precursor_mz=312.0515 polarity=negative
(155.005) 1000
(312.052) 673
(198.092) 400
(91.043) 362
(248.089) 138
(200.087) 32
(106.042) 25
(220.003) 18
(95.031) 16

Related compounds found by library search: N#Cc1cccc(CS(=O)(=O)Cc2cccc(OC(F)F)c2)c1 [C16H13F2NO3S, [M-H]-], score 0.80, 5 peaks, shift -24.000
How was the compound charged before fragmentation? [M-H]-
Neutral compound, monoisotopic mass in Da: 313.0584
Assigned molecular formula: C14H13F2NO3S
MS2 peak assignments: 155.005 C6H5NO2S-
Structure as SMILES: O=S(=O)(Cc1ccncc1)Cc1cccc(OC(F)F)c1
Instrument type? Bruker timsTOF Pro 2
Energy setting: 20/40/60 eV combined
CCS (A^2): 159.7
